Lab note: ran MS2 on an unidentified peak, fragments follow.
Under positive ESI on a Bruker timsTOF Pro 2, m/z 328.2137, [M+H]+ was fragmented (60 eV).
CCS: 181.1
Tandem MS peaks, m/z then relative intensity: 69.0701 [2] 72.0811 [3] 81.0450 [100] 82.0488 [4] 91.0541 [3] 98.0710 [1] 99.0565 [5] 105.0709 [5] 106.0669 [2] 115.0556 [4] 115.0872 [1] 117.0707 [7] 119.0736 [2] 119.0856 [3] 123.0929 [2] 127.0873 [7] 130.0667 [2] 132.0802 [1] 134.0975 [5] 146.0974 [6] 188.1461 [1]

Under [M+H]+, neutral M equals 328.2137 - 1.0073 = 327.2064 Da.
Candidates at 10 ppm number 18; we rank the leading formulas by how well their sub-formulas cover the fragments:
C18H25N5O +1.6 ppm, 95%
C15H26FN5O2 -1.9 ppm, 93%
C16H30N3O2P -3.5 ppm, 93%
C15H29N5OS -8.7 ppm, 92%
C17H30ClN3O -4.0 ppm, 83%
Fragment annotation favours C18H25N5O, with a +1.6 ppm error and RDBE of 9.
Fragments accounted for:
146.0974 C10H12N+, loss of C8H14N4O
134.0975 C9H12N+, loss of C9H14N4O
127.0873 C6H11N2O+, loss of C12H15N3
117.0707 C9H9+, loss of C9H17N5O
81.0450 C4H5N2+, loss of C14H21N3O
Fragment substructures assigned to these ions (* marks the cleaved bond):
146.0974 *C(*)N1CCc2ccccc2C1
134.0975 *N1CCc2ccccc2C1
127.0873 *CNC(=O)NCC(*)CC
117.0707 *CCc1ccccc1C*
Final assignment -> 3-[(1H-pyrazol-3-yl)methyl]-1-[2-(1,2,3,4-tetrahydroisoquinolin-2-yl)butyl]urea, C18H25N5O, CCC(CNC(=O)NCc1cc[nH]n1)N1CCc2ccccc2C1
